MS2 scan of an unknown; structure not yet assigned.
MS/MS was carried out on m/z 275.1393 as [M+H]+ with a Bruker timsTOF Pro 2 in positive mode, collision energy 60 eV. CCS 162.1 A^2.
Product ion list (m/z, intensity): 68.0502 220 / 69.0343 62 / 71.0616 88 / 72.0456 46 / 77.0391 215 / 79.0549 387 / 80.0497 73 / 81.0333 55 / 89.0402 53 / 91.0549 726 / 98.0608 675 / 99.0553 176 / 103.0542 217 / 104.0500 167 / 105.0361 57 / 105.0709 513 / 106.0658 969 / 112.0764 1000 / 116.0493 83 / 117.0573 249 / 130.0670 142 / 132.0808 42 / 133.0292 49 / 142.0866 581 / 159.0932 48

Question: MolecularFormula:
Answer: C15H18N2O3
Question: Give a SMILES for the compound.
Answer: O=C1NCCN(C(=O)C2CCOC2)C1c1ccccc1
